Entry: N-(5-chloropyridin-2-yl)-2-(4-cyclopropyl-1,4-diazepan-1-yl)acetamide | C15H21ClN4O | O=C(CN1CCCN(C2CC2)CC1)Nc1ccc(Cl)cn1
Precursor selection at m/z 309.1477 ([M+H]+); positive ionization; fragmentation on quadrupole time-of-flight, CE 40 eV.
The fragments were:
(169.0167,1.00),(153.1391,0.92),(111.0919,0.77),(141.0219,0.49),(110.0966,0.45),(96.0808,0.43),(125.1077,0.42),(140.1310,0.41)
